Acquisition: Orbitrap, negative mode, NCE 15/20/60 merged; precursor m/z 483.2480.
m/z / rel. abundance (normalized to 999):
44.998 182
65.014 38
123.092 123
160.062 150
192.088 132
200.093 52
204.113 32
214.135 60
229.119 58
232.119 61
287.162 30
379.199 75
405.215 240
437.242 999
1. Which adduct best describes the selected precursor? [M+HCOO]-
2. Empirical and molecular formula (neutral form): C22H30N8O2
3. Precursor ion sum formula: C23H31N8O4-
4. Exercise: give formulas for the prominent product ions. 437.242 C22H29N8O2-, 405.215 C21H25N8O-, 379.199 C19H23N8O-, 287.162 C14H19N6O-, 232.119 C11H14N5O-, 214.135 C13H16N3-, 65.014 C3HN2-
5. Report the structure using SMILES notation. c1(N2CC3CN(C(=O)c4cc(C(C)(C)C)[nH]n4)CC3C2)ncnc2c1ncn2CCOC
